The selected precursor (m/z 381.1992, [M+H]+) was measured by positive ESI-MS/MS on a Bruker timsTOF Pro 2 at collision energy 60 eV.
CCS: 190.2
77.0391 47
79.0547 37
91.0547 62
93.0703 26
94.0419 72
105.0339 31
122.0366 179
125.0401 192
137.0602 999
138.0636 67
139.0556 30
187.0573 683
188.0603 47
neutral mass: 380.1911
candidate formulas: C20H26F2N2O3 (+2.0 ppm), C19H31ClF2O3 (-2.8 ppm), C18H23F3N6 (-4.5 ppm); 63 CHNOPSFCl formulas within 10 ppm
formula: C20H26F2N2O3
fragments: 187.0573 C9H9F2O2+, 137.0602 C8H9O2+, 125.0401 C7H6FO+, 122.0366 C7H6O2+, 94.0419 C6H6O+
smiles: C(C)(C)C1N(C(=O)NCc2ccc(OC)c(OC(F)F)c2)CC12CC=CC2
